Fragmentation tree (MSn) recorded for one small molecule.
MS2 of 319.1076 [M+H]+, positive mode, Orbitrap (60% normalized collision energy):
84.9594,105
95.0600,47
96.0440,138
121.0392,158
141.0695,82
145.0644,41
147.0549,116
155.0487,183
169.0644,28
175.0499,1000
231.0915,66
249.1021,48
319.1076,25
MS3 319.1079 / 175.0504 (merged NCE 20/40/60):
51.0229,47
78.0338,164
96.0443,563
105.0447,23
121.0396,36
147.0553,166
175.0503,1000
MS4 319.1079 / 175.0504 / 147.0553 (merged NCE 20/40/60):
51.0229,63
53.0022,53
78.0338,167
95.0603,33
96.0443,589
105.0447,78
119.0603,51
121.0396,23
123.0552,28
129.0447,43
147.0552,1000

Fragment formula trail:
C19H15N2O3+, minus C10H8O gives C9H7N2O2+, minus CO gives C8H7N2O+
formula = C19H14N2O3
smiles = O=C1CC2c3ccccc3C1C1C(=O)N(c3cccnc3)C(=O)C21
